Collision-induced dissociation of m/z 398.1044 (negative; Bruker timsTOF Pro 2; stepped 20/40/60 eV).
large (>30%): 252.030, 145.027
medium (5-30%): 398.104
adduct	[M-H]-
candidate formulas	C19H20F3NO3S (+0.2 ppm), C10H21ClF3N5O6 (-3.9 ppm), C16H18FN3O8 (+9.7 ppm); 160 CHNOPSFCl formulas within 10 ppm
formula	C19H20F3NO3S
smiles	CC(NS(=O)(=O)CCc1ccc2c(c1)CCO2)c1cccc(C(F)(F)F)c1
